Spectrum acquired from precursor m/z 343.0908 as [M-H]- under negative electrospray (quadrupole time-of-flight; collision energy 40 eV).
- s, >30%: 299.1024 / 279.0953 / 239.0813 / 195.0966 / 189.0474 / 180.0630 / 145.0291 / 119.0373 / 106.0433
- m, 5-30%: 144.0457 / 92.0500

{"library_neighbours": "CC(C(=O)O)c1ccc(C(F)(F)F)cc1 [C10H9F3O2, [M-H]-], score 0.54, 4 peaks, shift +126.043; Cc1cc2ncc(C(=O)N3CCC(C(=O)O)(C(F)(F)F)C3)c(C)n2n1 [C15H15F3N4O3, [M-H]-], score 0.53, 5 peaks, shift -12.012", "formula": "C15H15F3N2O4", "fragments": "299.1024 C14H14F3N2O2-; 279.0953 C14H13F2N2O2-; 239.0813 C12H10F3N2-; 145.0291 C9H5O2-; 144.0457 C9H6NO-; 119.0373 C7H5NO-; 92.0500 C6H6N-", "groups": "carboxylic acid, amide, lactam, benzene ring, trifluoromethyl", "smiles": "O=C(O)c1ccc(C(=O)NC2CCCN(CC(F)(F)F)C2=O)cc1"}
